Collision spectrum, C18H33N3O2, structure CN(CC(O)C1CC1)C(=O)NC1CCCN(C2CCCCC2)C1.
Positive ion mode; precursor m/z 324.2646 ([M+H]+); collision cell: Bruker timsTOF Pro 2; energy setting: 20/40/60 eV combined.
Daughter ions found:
>30%:
84.0808 [C5H10N+]; 166.1597 [C11H20N+]; 209.1654 [C12H21N2O+]; 324.2649 [C18H34N3O2+]
5-30%:
83.0855 [C6H11+]; 98.0967 [C6H12N+]; 127.0870 [C6H11N2O+]
<5%:
225.1599 [C12H21N2O2+]
Collision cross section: 188.9
